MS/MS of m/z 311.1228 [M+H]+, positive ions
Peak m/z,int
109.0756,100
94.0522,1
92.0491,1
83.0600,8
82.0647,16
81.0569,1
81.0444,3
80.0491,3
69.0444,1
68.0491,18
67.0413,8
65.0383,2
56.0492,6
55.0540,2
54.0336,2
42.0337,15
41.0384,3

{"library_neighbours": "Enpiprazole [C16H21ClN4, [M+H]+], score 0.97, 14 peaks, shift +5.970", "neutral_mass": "310.1154", "formula": "C13H13F3N6", "precursor_ion": "C13H14F3N6+", "fragments": "109.0756 C6H9N2+; 83.0600 C4H7N2+; 81.0444 C4H5N2+; 80.0491 C5H6N+; 42.0337 C2H4N+", "groups": "pyrazole, trifluoromethyl", "smiles": "Cn1cc(CCNc2nccn3nc(C(F)(F)F)cc23)cn1", "instrument": "Orbitrap ID-X", "collision_energy": "60% (normalized)"}
